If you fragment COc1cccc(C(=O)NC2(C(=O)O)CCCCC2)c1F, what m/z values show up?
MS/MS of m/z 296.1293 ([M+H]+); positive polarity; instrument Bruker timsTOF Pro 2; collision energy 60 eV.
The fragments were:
5–30 %: 75.0232, 82.0217, 97.0451
> 30 %: 77.0388, 95.0297, 110.0166, 125.0402, 153.0353
